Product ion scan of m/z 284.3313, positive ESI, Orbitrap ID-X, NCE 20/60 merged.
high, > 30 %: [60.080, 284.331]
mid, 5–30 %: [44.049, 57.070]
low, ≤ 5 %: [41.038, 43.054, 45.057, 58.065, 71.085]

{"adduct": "[M]+", "formula": "C19H42N+", "groups": "quaternary ammonium, long alkyl chain", "name": "cetrimonium", "smiles": "CCCCCCCCCCCCCCCC[N+](C)(C)C", "reported_from": "Streptomyces mobaraensis"}
